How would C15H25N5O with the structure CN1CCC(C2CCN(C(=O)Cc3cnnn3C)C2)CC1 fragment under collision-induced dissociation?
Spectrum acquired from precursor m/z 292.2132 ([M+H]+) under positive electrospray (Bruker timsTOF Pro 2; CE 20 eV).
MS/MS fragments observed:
MZ = [152.144,169.170,223.181,264.208,292.214]
abundance = [4,4,10,78,100]
ann = ["C10H18N+","C10H21N2+","","","C15H26N5O+"]
